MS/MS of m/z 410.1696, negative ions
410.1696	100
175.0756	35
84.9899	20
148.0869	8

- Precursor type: [M-H]-
- From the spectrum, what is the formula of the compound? C20H24F3N3O3
- Note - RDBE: 9
- Proper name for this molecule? 3-(1,5-dimethyl-1H-pyrazol-4-yl)-N-{4-[3-(trifluoromethoxy)phenyl]oxan-4-yl}propanamide
- What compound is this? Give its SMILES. C1CC(NC(=O)CCc2cnn(C)c2C)(c2cccc(OC(F)(F)F)c2)CCO1
- MS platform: Orbitrap ID-X
- Energy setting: NCE 20
